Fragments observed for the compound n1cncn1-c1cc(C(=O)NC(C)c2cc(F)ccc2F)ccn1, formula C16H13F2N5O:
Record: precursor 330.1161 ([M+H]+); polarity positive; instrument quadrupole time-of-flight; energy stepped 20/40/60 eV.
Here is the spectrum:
78.035:8 121.041:30 141.051:14 163.062:41 303.106:36 330.117:100
CCS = 187.6
